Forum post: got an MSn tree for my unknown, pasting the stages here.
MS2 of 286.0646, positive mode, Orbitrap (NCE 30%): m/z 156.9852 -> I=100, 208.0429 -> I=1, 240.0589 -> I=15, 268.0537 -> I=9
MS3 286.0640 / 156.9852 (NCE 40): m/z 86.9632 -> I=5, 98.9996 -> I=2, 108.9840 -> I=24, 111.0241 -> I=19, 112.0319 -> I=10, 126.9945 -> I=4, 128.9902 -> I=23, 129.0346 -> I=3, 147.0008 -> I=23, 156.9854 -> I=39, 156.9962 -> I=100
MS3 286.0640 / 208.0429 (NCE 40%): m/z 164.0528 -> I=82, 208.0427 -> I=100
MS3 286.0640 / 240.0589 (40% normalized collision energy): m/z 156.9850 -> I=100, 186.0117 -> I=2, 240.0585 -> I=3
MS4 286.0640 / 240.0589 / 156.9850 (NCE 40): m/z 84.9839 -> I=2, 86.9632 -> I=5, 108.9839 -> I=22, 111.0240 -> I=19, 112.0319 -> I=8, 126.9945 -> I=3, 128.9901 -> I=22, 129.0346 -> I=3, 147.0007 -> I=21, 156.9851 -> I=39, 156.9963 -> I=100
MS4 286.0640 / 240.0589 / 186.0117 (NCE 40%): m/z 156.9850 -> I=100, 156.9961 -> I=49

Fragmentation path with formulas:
C13H14ClFNO3+, minus C6H11NO2 gives C7H3ClFO+
C13H14ClFNO3+, minus CH2O2 gives C12H12ClFNO+, minus C5H9N gives C7H3ClFO+
C13H14ClFNO3+, minus CH2O2 gives C12H12ClFNO+, minus C4H6 gives C8H6ClFNO+
{"adduct": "[M+H]+", "formula": "C13H13ClFNO3", "smiles": "O=C(O)C1CCCN(C(=O)c2cc(Cl)ccc2F)C1"}
